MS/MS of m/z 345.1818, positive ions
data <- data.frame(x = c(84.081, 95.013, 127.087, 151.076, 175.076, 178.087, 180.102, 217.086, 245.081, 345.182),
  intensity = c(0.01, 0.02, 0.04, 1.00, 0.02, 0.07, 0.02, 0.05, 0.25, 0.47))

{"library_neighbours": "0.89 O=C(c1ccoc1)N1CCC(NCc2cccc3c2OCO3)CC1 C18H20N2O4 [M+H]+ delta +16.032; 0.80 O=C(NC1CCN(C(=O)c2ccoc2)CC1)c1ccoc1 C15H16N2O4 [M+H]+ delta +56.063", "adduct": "[M+H]+", "formula": "C19H24N2O4", "smiles": "COc1cc(CNC2CCN(C(=O)c3ccoc3)CC2)cc(OC)c1", "name": "N-[(3,5-dimethoxyphenyl)methyl]-1-(furan-3-carbonyl)piperidin-4-amine", "instrument": "Bruker timsTOF Pro 2", "collision_energy": "20 eV", "ccs": "185.0"}
